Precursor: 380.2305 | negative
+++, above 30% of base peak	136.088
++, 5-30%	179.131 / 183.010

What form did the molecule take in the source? [M+HCOO]-. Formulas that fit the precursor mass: C17H29N5O2 (+0.5 ppm), C17H37NOS2 (+1.9 ppm), C14H30FN5O3 (-2.9 ppm), C16H34ClN3O2 (-4.9 ppm), C15H28F3N5 (+7.8 ppm); 10 CHNOPSFCl formulas within 10 ppm. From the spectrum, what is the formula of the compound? C17H29N5O2. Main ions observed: 179.131 C9H15N4-, 136.088 C7H10N3-. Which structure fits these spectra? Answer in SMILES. CC(C)c1nnc2n1CCN(C(=O)NCC1CC(C)(C)CO1)C2C. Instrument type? Bruker timsTOF Pro 2. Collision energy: 60 eV. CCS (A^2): 198.3.
